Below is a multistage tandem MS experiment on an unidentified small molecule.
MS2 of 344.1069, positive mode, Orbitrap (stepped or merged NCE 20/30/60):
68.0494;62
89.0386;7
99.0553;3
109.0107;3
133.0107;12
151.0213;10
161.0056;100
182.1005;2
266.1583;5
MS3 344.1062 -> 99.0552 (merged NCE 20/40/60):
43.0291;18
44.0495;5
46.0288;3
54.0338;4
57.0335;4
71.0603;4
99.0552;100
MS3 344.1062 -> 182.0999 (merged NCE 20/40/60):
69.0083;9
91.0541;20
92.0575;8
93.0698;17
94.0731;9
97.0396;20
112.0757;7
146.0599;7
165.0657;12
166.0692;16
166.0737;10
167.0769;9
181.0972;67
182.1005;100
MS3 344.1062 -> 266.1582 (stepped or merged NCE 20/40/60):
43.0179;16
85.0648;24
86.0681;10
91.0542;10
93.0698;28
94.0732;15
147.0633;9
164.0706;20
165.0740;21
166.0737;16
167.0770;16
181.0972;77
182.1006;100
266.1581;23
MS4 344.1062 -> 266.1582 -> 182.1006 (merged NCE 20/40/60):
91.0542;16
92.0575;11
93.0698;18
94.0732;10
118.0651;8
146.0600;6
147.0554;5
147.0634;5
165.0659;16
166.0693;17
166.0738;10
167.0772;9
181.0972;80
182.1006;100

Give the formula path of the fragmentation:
C17H18N3O3S+ -(C13H11NO2S)-> C4H7N2O+
Adduct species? [M+H]+. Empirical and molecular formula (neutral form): C17H17N3O3S. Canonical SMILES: CCc1nnc(C2CC(O)CN2C(=O)c2csc3ccccc23)o1.
